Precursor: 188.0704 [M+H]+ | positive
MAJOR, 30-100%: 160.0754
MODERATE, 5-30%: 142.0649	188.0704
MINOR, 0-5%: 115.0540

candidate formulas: C11H9NO2 (-1.1 ppm), C6H10ClN5 (+3.5 ppm)
formula: C11H9NO2
neutral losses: CO (carbon monoxide) to 160.0754; CH2O2 (formic acid (or H2O + CO)) to 142.0649
groups: carboxylic acid; benzene ring; pyridine
smiles: Cc1cc(C(=O)O)nc2ccccc12
name: 4-methylquinoline-2-carboxylic acid
instrument: Orbitrap ID-X
collision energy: NCE 30%
